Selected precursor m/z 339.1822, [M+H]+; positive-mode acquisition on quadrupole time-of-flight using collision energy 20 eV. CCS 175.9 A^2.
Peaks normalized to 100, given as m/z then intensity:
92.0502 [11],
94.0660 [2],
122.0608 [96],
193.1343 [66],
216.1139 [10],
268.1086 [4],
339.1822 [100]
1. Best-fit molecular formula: C19H22N4O2
2. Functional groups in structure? methoxy, tertiary amine, benzene ring, pyridine, pyrimidine
3. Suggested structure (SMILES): COc1ncccc1CN(Cc1nc2ccccc2c(=O)[nH]1)C(C)C
